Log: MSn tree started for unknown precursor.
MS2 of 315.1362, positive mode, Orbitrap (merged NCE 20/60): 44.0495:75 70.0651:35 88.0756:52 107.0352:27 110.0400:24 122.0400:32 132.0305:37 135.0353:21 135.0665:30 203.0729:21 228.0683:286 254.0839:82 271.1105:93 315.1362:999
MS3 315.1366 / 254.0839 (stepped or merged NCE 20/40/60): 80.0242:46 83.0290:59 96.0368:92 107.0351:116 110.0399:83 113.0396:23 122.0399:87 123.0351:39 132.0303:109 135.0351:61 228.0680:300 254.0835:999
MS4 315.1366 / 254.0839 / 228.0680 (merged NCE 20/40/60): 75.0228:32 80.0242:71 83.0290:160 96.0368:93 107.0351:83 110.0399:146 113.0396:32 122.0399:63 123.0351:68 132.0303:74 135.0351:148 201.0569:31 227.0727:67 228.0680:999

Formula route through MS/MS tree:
C15H16FN6O+, minus C2H7NO gives C13H9FN5+, minus C2H2 gives C11H7FN5+
- Give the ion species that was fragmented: [M+H]+
- Which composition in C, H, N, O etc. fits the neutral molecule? C15H15FN6O
- Predicted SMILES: Fc1ccc(Nc2nc(N3CCOCC3)c3[nH]cnc3n2)cc1
